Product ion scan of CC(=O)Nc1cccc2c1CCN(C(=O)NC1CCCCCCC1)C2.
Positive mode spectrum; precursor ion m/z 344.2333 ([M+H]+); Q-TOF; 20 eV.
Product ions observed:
174.0914 (9), 191.1181 (38), 217.0977 (100), 234.1241 (48), 344.2335 (18)
